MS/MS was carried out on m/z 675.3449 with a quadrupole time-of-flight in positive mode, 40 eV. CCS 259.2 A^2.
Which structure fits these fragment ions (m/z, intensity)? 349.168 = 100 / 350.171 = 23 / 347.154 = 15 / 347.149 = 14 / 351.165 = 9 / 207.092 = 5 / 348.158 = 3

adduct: [2M+Na]+
formula: C15H26N4O2S
smiles: CC1CCN(c2nnc(SCCO)n2CC2CCCO2)CC1
name: 2-{[5-(4-methylpiperidin-1-yl)-4-[(oxolan-2-yl)methyl]-4H-1,2,4-triazol-3-yl]sulfanyl}ethan-1-ol
